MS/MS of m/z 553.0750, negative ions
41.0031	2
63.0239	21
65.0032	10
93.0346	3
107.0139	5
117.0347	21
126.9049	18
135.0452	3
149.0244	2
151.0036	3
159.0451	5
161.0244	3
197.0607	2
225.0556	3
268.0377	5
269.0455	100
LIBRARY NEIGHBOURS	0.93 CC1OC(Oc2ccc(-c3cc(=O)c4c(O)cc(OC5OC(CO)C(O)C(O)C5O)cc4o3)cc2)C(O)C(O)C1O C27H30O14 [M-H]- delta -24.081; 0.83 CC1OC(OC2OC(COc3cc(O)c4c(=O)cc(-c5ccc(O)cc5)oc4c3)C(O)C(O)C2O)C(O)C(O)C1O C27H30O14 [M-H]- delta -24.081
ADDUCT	[M+Cl]-
CANDIDATE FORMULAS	C24H22O13 (-0.9 ppm), C34H18ClF3 (+1.3 ppm), C17H28ClN2O12P (-2.4 ppm), C21H23ClN8O2S2 (-3.5 ppm); 312 CHNOPSFCl formulas within 5 ppm
FORMULA	C24H22O13
FRAGMENTS	269.0455 C15H9O5-, 117.0347 C8H5O-, 63.0239 C5H3-
CLASS	Flavonoids
NP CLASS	Shikimates and Phenylpropanoids / Flavonoids / Flavones
GROUPS	carboxylic acid; ester; phenol; alcohol; glycoside; benzene ring
SMILES	c1(-c2ccc(O)cc2)cc(=O)c2c(O)cc(OC3OC(COC(=O)CC(=O)O)C(O)C(O)C3O)cc2o1
NAME	6''-Malonylcosmosiin
REPORTED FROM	Chrysanthemum x morifolium
INSTRUMENT	Orbitrap ID-X, MSn scans merged into one pseudo-MS2
COLLISION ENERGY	stepped or merged NCE 20/40/45/60
